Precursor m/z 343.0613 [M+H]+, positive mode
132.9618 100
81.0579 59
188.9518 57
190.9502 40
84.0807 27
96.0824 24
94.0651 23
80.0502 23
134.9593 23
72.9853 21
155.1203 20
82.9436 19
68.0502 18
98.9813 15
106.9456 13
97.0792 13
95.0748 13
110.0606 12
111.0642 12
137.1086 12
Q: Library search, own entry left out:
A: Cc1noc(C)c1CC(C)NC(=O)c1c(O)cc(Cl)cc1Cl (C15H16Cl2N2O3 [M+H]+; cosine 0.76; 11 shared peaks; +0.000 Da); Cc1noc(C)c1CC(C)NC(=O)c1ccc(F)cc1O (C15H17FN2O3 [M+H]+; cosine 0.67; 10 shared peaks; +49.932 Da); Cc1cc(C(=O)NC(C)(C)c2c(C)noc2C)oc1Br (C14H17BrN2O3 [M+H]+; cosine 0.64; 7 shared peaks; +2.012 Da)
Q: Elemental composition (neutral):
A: C15H16Cl2N2O3
Q: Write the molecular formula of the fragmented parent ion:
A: C15H17Cl2N2O3+
Q: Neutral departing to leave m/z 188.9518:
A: C8H14N2O
Q: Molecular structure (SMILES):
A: c1(Cl)cc(O)c(C(=O)NCC(C)c2c(C)noc2C)c(Cl)c1
Q: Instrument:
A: Bruker timsTOF Pro 2
Q: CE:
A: 60 eV
Q: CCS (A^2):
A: 175.3
